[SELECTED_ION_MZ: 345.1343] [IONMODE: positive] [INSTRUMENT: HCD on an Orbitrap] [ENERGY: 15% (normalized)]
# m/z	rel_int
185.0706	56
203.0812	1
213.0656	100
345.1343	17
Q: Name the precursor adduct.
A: [M+H]+
Q: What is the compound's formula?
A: C20H16N4O2
Q: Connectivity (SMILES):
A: Cc1cccc(-c2noc(Cn3nc(-c4ccccc4)ccc3=O)n2)c1
